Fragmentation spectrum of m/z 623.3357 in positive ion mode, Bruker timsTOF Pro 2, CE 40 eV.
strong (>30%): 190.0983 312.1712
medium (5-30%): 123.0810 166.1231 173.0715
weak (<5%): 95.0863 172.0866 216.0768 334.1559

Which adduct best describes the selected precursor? [2M+H]+
Exact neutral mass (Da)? 311.1634
Elemental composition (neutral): C18H21N3O2
Give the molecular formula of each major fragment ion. 312.1712 C18H22N3O2+, 190.0983 C10H12N3O+, 123.0810 C8H11O+
Does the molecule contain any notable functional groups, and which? amide, benzene ring
Q: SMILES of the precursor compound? C1(C(=O)NCCn2ncc3ccccc3c2=O)C2CCCCC21
